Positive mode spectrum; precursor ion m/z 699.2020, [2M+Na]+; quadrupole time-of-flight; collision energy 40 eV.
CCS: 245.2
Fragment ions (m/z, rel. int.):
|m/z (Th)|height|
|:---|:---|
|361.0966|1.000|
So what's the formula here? C19H15FN2O3
Precursor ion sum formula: C38H30F2N4NaO6+
Double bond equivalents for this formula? 13
